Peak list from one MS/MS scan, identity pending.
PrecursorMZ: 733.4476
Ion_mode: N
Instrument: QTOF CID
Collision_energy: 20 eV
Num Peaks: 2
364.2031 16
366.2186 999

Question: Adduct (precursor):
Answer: [2M-H]-
Question: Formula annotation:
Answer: C22H29N3O2
Question: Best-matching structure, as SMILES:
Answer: CCC(=O)N1CCCC(C(=O)Nc2c(C(C)C)c(C)nc3ccccc23)C1
